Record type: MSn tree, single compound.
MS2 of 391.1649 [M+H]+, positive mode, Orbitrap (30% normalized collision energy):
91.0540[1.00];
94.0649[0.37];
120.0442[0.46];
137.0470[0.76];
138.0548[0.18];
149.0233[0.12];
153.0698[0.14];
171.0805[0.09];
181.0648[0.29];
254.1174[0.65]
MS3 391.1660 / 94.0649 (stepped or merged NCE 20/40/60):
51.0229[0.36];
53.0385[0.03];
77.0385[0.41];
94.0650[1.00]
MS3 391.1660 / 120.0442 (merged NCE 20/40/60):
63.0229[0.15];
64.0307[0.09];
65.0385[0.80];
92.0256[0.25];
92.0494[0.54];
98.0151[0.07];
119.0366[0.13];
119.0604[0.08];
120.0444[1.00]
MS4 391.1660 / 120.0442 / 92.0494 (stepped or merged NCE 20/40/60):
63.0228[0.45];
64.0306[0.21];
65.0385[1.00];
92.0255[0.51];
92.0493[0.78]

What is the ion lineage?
C23H23N2O4+, minus C17H15NO4 gives C6H8N+
C23H23N2O4+, minus C16H17NO3 gives C7H6NO+, minus CO gives C6H6N+
{"formula": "C23H22N2O4", "smiles": "CCOc1cc(C=NNc2ccccc2C(=O)O)ccc1OCc1ccccc1"}
